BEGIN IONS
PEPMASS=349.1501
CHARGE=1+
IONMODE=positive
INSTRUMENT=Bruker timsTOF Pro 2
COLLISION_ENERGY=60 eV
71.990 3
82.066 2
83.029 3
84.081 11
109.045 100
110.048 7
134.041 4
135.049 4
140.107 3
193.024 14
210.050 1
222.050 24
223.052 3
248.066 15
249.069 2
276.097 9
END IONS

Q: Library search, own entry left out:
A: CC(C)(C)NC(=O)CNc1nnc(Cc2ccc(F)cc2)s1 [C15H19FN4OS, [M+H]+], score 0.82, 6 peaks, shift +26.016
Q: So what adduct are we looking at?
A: [M+H]+
Q: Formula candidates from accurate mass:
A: C17H21FN4OS (+2.3 ppm), C9H17F5N8O (-5.0 ppm), C10H18F2N10S (+6.8 ppm), C11H26FN2O7P (-9.6 ppm), C11H20N6O7 (+10.0 ppm); 67 CHNOPSFCl formulas within 10 ppm
Q: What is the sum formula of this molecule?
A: C17H21FN4OS
Q: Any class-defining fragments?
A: 109.045 = fluorobenzyl, 84.081 = tetrahydropyridinium (piperidine type)
Q: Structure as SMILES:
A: CCC(=O)NC1CCCN(c2nnc(Cc3ccc(F)cc3)s2)C1
